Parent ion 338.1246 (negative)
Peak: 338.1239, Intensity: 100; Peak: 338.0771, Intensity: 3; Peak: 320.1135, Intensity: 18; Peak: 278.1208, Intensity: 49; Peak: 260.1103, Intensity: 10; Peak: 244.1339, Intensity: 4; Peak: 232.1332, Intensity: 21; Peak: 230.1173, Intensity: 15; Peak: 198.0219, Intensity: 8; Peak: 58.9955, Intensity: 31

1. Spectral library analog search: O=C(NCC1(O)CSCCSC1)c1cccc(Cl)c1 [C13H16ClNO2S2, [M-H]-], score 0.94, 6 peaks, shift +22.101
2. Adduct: [M-H]-
3. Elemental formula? C17H25NO2S2
4. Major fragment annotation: 320.1135 C17H22NOS2-, 278.1208 C15H20NO2S-, 260.1103 C15H18NOS-, 244.1339 C15H18NO2-, 232.1332 C14H18NO2-, 230.1173 C14H16NO2-, 58.9955 C2H3S-
5. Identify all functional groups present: amide; alcohol; thioether; benzene ring
6. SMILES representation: OC1(CNC(=O)c2ccc(C(C)(C)C)cc2)CSCCSC1
7. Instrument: Orbitrap ID-X
8. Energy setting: 20% (normalized)
